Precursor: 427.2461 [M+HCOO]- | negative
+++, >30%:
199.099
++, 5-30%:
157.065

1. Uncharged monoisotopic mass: 382.2481
2. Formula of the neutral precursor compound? C21H30N6O
3. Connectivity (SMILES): CC(C)N1CCCC(CNC(=O)N2CCn3c(nnc3-c3ccccc3)C2)C1
4. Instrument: Bruker timsTOF Pro 2
5. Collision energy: 40 eV
6. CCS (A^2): 207.4
